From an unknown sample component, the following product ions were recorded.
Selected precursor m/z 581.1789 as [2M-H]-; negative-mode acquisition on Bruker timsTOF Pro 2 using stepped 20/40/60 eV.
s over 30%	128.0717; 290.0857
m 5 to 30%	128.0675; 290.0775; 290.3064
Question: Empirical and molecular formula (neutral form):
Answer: C15H17NO3S
Question: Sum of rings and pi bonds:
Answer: 8
Question: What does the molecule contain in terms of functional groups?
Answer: carboxylic acid; amide; thioether; benzene ring; piperidine
Question: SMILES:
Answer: O=C(O)C1CCN(C(=O)C2CSc3ccccc32)CC1
